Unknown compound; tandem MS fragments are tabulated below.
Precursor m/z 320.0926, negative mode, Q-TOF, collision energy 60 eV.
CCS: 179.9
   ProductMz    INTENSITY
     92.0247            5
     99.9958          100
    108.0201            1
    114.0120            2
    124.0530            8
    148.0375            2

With [M-H]- as the ion type, we get M = 320.0926 + 1.0073 = 321.0999.
formula_candidates=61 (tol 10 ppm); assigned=C14H16ClN5O2; error=+1.9 ppm; rdbe=9
Major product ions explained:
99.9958 C4H3ClN-, loss of C10H12N4O2
92.0247 C4H2N3-, loss of C10H13ClN2O2
Substructures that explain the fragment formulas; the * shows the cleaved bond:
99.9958 *c1cc(Cl)c[nH]1
Our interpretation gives 2-[4-(4-chloro-1H-pyrrole-2-carbonyl)piperazin-1-yl]-4-methoxypyrimidine (C14H16ClN5O2): COc1ccnc(N2CCN(C(=O)c3cc(Cl)c[nH]3)CC2)n1
